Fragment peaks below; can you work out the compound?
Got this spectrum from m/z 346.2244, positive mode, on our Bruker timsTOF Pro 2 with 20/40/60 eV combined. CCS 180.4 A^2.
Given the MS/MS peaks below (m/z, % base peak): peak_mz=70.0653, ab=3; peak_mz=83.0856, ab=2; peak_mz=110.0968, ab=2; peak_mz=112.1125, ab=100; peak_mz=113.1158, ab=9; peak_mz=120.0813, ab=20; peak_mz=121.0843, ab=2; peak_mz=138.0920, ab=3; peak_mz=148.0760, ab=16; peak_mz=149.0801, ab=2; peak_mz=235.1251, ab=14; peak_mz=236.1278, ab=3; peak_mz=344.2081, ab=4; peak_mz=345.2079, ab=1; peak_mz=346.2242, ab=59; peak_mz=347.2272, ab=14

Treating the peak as [M+H]+ leaves a neutral of 346.2244 - 1.0073 = 345.2171 Da.
Accurate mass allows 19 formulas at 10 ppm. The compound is C18H27N5O2 (+1.9 ppm, 8 rings plus double bonds).
Annotated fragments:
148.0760 C9H10NO+, loss of C9H18N4O
138.0920 C8H12NO+, loss of C10H16N4O
120.0813 C8H10N+, loss of C10H18N4O2
112.1125 C7H14N+, loss of C11H14N4O2
The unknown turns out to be 2-{4-[2-(3,3-dimethylpyrrolidin-1-yl)acetyl]piperazin-1-yl}pyridine-3-carboxamide; its formula is C18H27N5O2 and its SMILES is CC1(C)CCN(CC(=O)N2CCN(c3ncccc3C(N)=O)CC2)C1.
